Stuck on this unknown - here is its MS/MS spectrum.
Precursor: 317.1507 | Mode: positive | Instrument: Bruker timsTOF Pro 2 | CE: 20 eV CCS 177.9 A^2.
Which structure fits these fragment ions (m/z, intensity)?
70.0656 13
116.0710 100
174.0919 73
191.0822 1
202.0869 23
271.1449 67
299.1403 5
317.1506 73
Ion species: [M+H]+. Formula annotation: C17H20N2O4. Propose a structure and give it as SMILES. O=C(O)C1CCCN1C(=O)Cc1ccc(N2CCCC2=O)cc1. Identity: 1-{2-[4-(2-oxopyrrolidin-1-yl)phenyl]acetyl}pyrrolidine-2-carboxylic acid.
